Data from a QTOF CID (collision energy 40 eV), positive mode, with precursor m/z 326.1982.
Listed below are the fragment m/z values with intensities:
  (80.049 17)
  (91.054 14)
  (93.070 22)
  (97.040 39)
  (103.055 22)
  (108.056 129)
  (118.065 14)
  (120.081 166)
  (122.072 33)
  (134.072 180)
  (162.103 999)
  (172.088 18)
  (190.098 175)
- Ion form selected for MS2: [M+H]+
- Candidate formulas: C18H23N5O (+2.0 ppm), C13H23F4N5 (+6.0 ppm), C15H29F2NO2S (+6.8 ppm); 21 CHNOPSFCl formulas within 10 ppm
- Which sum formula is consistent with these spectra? C18H23N5O
- Canonical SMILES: O=C(C1CCCN(c2ncccn2)C1)N1CCCC1c1ccc[nH]1
